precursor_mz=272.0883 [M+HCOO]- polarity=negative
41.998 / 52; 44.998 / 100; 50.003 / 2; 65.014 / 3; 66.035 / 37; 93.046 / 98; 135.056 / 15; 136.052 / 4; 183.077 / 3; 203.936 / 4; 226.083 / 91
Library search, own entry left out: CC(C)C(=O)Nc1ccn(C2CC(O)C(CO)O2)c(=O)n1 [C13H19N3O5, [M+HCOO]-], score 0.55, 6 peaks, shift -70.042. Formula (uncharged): C9H13N3O4. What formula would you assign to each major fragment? 226.083 C9H12N3O4-, 183.077 C8H11N2O3-, 136.052 C6H6N3O-, 135.056 C7H7N2O-, 93.046 C5H5N2-, 41.998 CNO-. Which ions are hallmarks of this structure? 41.998 = cyanate. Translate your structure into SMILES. Nc1ccn(C2CC(O)C(CO)O2)c(=O)n1. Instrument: Orbitrap ID-X, MSn scans merged into one pseudo-MS2. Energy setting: stepped or merged NCE 15/20/40/60.
